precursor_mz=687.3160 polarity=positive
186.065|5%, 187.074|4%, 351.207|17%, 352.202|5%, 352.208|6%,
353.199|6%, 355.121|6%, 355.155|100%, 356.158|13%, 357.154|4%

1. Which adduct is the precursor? [2M+Na]+
2. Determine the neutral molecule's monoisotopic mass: 332.1637
3. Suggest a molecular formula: C20H20N4O
4. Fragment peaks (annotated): 186.065 C10H8N3O+
5. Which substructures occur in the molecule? amide; benzene ring; pyridine; pyrazole
6. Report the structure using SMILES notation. Cc1c(C(=O)N2CCc3ccccc3C2C)cnn1-c1ccccn1
7. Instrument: Bruker timsTOF Pro 2
8. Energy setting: 60 eV
9. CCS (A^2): 264.1
